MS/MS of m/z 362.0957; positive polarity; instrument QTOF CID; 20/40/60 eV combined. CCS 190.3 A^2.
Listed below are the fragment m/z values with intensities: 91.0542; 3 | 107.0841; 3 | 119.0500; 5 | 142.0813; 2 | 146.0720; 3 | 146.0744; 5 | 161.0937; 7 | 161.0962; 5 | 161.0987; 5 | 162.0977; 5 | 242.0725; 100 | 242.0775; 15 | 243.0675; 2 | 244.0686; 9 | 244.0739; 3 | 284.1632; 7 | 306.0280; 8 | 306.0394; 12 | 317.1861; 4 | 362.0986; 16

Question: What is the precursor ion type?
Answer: [M+Na]+
Question: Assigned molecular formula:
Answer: C15H21N3O2S2
Question: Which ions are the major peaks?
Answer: 242.0725 C11H13N3NaS+
Question: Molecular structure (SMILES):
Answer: Cc1csc(CN(C)c2ccc(S(=O)(=O)C(C)(C)C)nc2)n1
